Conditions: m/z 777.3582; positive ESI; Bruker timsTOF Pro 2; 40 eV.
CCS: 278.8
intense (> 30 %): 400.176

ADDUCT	[2M+Na]+
FORMULA	C21H23N5O2
